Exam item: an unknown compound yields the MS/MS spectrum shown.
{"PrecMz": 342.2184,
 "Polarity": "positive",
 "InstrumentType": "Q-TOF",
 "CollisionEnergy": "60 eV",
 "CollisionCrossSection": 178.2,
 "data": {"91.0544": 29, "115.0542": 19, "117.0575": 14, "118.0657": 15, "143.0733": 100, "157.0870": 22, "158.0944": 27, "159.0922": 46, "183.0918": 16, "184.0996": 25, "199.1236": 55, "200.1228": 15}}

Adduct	[M+H]+
Formula	C20H27N3O2
Smiles	Cc1cc(C)n(-c2ccc(C(C)NC(=O)CCC3CCCO3)cc2)n1
